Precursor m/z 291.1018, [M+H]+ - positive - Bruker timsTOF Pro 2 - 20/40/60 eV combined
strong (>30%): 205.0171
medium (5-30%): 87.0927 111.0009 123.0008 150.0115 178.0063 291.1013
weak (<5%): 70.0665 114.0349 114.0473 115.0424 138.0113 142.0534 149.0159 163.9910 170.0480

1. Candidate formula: C14H15ClN4O
2. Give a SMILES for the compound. c1(Cl)ccccc1-c1n[nH]cc1C(=O)N1CCC(N)C1
